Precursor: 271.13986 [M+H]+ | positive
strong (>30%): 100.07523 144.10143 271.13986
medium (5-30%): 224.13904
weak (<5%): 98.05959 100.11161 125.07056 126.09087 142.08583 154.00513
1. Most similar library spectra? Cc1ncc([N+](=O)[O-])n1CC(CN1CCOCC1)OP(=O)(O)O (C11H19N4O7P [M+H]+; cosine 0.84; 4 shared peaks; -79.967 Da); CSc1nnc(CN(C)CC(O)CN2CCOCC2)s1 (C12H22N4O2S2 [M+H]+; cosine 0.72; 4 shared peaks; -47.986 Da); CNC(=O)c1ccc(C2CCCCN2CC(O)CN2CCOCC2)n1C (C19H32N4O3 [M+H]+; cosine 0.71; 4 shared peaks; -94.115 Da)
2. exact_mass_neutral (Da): 270.1328
3. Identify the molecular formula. C11H18N4O4
4. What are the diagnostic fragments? 100.07523 = methylene-morpholinium
5. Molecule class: Organoheterocyclic compounds > Azoles > Imidazoles
6. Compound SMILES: Cc1ncc([N+](=O)[O-])n1CC(O)CN1CCOCC1
7. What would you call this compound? Morinidazole (R enantiomer)
8. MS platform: Orbitrap ID-X
9. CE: NCE 20%
